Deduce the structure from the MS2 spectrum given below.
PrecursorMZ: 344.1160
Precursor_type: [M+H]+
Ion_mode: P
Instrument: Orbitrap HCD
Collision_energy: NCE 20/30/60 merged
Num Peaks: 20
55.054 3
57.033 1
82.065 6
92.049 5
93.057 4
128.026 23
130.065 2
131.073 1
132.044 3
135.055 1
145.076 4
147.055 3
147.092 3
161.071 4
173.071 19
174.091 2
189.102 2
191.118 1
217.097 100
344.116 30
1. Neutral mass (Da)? 343.1088
2. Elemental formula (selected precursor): C18H19ClN3O2+
3. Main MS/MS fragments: 217.097 C12H13N2O2+, 173.071 C10H9N2O+, 161.071 C9H9N2O+, 145.076 C9H9N2+, 128.026 C6H7ClN+, 93.057 C6H7N+, 92.049 C6H6N+, 82.065 C5H8N+
4. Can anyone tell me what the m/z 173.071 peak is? C10H9N2O+
5. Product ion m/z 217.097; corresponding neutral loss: C6H6ClN
6. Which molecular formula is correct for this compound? C18H18ClN3O2
7. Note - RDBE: 11
8. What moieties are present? lactam, urea, benzene ring, aryl chloride
9. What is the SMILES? O=C(Nc1cccc(N2CCCCC2=O)c1)Nc1ccccc1Cl
